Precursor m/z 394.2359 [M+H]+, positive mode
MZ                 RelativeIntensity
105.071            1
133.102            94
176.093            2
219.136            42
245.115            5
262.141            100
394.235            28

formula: C21H27N7O
precursor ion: C21H28N7O+
fragments: 262.141 C11H16N7O+; 245.115 C11H13N6O+; 219.136 C10H15N6+; 133.102 C10H13+
groups: urea; benzene ring; piperazine; pyrazole; pyrimidine
smiles: Cc1cc(C)cc(C(C)NC(=O)N2CCN(c3ncnc4c3cnn4C)CC2)c1
instrument: Bruker timsTOF Pro 2
collision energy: 20 eV
ccs: 184.9
